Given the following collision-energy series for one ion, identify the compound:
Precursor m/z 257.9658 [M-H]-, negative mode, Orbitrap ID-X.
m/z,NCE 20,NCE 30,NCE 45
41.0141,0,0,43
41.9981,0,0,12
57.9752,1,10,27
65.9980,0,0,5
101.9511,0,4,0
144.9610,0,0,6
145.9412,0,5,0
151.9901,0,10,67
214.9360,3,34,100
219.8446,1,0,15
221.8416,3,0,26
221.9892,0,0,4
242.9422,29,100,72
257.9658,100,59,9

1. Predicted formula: C9H7Cl2N3S
2. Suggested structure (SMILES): CSc1n[nH]c(-c2ccc(Cl)cc2Cl)n1
